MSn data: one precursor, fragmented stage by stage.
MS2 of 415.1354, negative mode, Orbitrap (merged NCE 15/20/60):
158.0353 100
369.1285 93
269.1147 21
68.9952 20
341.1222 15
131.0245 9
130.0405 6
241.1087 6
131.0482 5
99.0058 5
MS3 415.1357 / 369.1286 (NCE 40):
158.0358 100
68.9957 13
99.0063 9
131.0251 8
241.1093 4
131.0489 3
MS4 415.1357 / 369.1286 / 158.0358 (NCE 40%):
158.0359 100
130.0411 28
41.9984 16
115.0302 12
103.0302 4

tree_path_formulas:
C16H18F3N6O4-, minus CH2O2 gives C15H16F3N6O2-
1. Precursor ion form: [M+HCOO]-
2. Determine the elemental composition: C15H17F3N6O2
3. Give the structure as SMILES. O=C(Nc1ccc(-n2cnnn2)cc1)N1CCCC(OCC(F)(F)F)C1
